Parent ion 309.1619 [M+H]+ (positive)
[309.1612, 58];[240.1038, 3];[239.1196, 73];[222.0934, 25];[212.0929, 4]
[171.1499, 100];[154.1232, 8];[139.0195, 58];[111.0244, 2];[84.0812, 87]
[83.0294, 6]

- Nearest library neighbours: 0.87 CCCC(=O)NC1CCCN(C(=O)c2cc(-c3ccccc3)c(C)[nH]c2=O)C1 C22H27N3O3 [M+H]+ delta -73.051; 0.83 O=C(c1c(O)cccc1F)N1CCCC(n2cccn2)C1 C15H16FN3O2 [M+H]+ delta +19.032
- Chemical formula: C16H21FN2O3
- Any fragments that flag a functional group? 84.0812 = tetrahydropyridinium (piperidine type)
- Which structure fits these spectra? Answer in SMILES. CC(C)C(=O)NC1CCCN(C(=O)c2c(O)cccc2F)C1
- MS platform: Bruker timsTOF Pro 2
- Which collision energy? stepped 20/40/60 eV
- CCS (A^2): 167.7
